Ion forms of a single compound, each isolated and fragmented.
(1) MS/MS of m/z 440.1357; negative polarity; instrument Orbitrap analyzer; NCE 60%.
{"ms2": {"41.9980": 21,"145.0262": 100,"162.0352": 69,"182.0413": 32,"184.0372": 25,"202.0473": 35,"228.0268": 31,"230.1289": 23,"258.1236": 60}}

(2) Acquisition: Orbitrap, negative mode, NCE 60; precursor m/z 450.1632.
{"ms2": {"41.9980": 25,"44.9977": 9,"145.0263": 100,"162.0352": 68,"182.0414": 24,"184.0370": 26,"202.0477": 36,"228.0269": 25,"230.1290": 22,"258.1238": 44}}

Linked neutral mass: 405.1663 from 440.1357 as [M+Cl]-; 405.1650 from 450.1632 as [M+HCOO]-
{"formula": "C21H22F3N3O2", "fragments": "from the [M+HCOO]- precursor, 258.1238 C14H16N3O2-; 230.1290 C13H16N3O-; 41.9980 CNO-", "smiles": "O=C(CNC(=O)c1cccc(C(F)(F)F)c1)NC1CCN(Cc2ccccc2)C1"}
